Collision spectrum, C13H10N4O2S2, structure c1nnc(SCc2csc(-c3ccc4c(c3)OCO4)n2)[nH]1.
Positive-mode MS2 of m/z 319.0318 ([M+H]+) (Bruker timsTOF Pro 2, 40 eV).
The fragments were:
[70.9954, 32%]
[133.0112, 2%]
[148.0399, 67%]
[160.0214, 4%]
[161.0061, 5%]
[174.0563, 2%]
[188.0166, 11%]
[218.0276, 100%]
[220.0253, 8%]
